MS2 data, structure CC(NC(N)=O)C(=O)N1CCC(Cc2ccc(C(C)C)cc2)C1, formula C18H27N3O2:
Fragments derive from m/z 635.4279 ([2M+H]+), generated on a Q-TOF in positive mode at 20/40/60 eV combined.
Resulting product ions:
['318.218','80'[C18H28N3O2+]  '301.192','25'[C18H25N2O2+]  '275.212','100'[C17H27N2O+]  '258.187','3'[C17H24NO+]  '204.175','65'[C14H22N+]  '145.102','3'[C11H13+]]
Ion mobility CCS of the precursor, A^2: 244.5
